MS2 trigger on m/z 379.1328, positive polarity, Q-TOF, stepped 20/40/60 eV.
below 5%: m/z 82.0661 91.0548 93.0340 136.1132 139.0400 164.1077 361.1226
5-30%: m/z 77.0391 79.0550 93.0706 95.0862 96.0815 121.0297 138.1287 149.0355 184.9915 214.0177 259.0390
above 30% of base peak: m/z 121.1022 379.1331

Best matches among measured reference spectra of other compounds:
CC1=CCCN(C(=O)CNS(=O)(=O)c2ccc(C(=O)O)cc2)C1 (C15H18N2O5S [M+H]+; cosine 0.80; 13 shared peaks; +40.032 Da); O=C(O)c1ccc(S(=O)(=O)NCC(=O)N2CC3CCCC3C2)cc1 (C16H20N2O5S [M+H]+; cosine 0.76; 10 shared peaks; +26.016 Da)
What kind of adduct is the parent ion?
[M+H]+
Based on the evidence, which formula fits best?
C18H22N2O5S
Formula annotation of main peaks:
214.0177 C8H8NO4S+, 184.9915 C7H5O4S+, 138.1287 C9H16N+, 121.1022 C9H13+, 121.0297 C7H5O2+, 96.0815 C6H10N+, 93.0706 C7H9+, 79.0550 C6H7+
What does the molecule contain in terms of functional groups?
carboxylic acid, amide, sulfonamide, benzene ring, piperidine, pyrrolidine
Assigned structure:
O=C(O)c1ccc(S(=O)(=O)NCC(=O)N2C3CCC2CC2(CC2)C3)cc1
